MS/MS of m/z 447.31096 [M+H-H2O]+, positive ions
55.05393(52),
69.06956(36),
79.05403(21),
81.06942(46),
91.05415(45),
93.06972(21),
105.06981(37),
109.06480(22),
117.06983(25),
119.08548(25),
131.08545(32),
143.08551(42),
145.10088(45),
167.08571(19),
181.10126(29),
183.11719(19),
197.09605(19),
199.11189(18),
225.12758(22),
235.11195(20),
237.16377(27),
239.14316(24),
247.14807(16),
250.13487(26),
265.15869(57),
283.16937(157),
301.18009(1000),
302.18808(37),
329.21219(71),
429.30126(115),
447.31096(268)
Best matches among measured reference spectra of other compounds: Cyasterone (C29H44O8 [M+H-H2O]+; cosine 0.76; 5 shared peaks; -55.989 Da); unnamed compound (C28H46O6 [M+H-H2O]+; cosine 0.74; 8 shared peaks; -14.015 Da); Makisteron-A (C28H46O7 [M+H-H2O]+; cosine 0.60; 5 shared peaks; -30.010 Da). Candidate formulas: C27H44O6 (+1.0 ppm), C25H46F2O3S (+1.5 ppm), C20H41F5N4O2 (-1.5 ppm), C24H36N10 (+3.9 ppm); 28 CHNOPSFCl formulas within 5 ppm. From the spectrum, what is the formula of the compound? C27H44O6. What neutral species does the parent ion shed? H2O (water) to 429.30126. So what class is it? Lipids and lipid-like molecules / Steroids and steroid derivatives. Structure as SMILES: CC(C)CCC(O)C(C)(O)C1CCC2(O)C3=CC(=O)C4CC(O)C(O)CC4(C)C3CCC12C. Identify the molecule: Ponasterone A. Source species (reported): Taxus cuspidata, Taxus brevifolia and others. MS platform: Orbitrap ID-X, MSn scans merged into one pseudo-MS2. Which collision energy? merged NCE 20/30/40/60.
